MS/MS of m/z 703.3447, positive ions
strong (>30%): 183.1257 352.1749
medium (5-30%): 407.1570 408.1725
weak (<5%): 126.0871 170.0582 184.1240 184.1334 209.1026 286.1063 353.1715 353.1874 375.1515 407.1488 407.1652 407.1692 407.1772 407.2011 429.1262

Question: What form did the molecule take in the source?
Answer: [2M+H]+
Question: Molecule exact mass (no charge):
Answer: 351.1695
Question: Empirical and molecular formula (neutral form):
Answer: C19H21N5O2
Question: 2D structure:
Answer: COC1CN(C(=O)c2c[nH]cc2-c2ccccc2)CC1c1cn(C)nn1
Question: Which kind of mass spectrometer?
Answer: Bruker timsTOF Pro 2
Question: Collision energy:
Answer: 40 eV
Question: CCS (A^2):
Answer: 266.2
